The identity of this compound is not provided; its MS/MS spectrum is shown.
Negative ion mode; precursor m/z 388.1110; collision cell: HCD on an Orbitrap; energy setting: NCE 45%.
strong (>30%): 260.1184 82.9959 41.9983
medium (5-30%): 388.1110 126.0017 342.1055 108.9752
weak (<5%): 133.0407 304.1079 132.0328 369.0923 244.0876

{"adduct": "[M-H]-", "formula": "C22H19N3O2S", "smiles": "c1c(C(C)C)ccc(NC(=O)c2cccs2)c1-c1nc2ccccc2[nH]c1=O"}
